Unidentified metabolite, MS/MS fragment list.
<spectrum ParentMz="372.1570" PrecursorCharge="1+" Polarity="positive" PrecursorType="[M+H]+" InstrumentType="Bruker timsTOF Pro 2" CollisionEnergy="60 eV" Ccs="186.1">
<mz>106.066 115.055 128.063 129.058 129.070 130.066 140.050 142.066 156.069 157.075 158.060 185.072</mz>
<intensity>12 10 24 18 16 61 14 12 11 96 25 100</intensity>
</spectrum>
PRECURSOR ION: C19H22N3O5+
FRAGMENTS: 185.072 C11H9N2O+; 157.075 C10H9N2+; 106.066 C7H8N+
FORMULA: C19H21N3O5
SMILES: COC(=O)C1CC(O)CN(C(=O)Cn2nc(-c3ccccc3)ccc2=O)C1
